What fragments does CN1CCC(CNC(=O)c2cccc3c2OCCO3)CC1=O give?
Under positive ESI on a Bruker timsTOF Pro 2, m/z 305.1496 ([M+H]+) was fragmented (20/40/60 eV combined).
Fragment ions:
77.0392 2
107.0135 13
107.0499 4
135.0448 2
163.0404 100
287.1400 6
305.1504 22
